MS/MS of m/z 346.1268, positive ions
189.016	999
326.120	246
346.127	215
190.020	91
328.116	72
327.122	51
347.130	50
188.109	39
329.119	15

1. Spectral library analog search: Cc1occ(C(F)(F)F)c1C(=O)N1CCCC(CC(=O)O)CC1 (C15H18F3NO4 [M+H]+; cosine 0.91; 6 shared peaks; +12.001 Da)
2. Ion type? [M+H]+
3. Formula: C16H18F3NO4
4. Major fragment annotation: 328.116 C16H17F3NO3+, 326.120 C16H18F2NO4+, 189.016 C8H4F3O2+
5. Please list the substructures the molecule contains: carboxylic acid, amide, benzene ring, piperidine, aryl fluoride
6. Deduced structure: O=C(O)CCC1CCCN(C(=O)c2ccc(F)cc2OC(F)F)C1
7. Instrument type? Bruker timsTOF Pro 2
8. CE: 20 eV
9. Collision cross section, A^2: 169.5
